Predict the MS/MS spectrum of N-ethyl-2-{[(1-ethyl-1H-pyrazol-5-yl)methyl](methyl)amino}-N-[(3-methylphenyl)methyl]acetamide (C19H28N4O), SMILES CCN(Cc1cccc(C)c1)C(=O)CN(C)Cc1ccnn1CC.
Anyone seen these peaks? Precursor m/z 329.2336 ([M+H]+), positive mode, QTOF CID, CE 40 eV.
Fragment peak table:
<peaks>
81.046  36,
105.071  8,
109.077  100
</peaks>
CCS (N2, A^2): 181.0
